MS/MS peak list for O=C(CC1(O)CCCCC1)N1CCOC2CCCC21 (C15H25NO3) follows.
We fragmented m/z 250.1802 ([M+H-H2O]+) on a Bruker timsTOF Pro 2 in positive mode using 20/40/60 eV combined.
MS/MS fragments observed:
**>30%** 128.1075 [C7H14NO+],250.1809 [C15H24NO2+]
**5-30%** 67.0544 [C5H7+],70.0288 [C3H4NO+],81.0699 [C6H9+],85.0648 [C5H9O+],95.0859 [C7H11+],154.0869 [C8H12NO2+]
